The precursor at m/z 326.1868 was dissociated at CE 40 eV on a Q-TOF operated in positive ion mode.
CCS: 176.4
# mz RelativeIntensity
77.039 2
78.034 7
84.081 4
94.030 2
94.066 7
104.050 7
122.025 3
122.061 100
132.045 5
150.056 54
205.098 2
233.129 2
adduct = [M+H]+
neutral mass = 325.1790
formula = C19H23N3O2
precursor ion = C19H24N3O2+
diagnostic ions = 84.081 = tetrahydropyridinium (piperidine type)
smiles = CCOc1cccnc1C(=O)N1CCC(Nc2ccccc2)CC1
